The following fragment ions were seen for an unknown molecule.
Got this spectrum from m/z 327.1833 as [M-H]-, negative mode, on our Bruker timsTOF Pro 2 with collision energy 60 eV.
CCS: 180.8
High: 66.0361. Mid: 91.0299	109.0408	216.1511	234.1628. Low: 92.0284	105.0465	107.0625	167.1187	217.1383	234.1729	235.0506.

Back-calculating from [M-H]-, 327.1833 + 1.0073 yields a neutral mass of 328.1906 Da.
formula_candidates=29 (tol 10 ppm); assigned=C18H24N4O2; error=+2.0 ppm; rdbe=9
MS2 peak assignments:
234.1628 C13H20N3O-, loss of C5H3NO
216.1511 C13H18N3-, loss of C5H5NO2
109.0408 C5H5N2O-, loss of C13H18N2O
91.0299 C5H3N2-, loss of C13H20N2O2
66.0361 C4H4N-, loss of C14H19N3O2
Confirmed: O=C(NCC(NC(=O)c1ccc[nH]1)C1CCCCC1)c1ccc[nH]1 (C18H24N4O2).
